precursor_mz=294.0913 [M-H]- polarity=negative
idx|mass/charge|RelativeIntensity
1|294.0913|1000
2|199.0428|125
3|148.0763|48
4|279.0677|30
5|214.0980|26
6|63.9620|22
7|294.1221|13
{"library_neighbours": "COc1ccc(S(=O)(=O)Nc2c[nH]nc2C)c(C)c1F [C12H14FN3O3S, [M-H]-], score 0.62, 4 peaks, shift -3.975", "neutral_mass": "295.0991", "formula": "C13H17N3O3S", "fragments": "199.0428 C9H11O3S-", "smiles": "COc1cc(C)c(S(=O)(=O)Nc2cn[nH]c2C)cc1C", "instrument": "Orbitrap ID-X", "collision_energy": "NCE 20%"}
